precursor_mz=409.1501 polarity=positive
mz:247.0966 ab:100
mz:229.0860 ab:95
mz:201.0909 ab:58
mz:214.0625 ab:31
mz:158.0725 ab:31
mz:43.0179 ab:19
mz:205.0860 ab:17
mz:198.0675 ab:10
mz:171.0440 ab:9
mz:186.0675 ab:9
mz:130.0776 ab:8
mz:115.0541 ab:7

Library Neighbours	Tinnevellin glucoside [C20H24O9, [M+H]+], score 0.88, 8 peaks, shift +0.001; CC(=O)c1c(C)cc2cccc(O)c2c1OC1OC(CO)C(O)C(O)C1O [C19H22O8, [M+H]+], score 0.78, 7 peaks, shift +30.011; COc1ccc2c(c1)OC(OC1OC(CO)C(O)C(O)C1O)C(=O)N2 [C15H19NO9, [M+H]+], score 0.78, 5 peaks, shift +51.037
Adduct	[M+H]+
Neutral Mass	408.1420
Formula	C20H24O9
Np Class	Polyketides / Naphthalenes / Naphthalenes and derivatives
Smiles	COc1cc(OC2OC(CO)C(O)C(O)C2O)c2c(O)c(C(C)=O)c(C)cc2c1
Name	Torachrysone 8-O-Glucoside
Main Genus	Rheum
Instrument	Orbitrap ID-X, MSn scans merged into one pseudo-MS2
Collision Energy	merged NCE 15/20/40/60
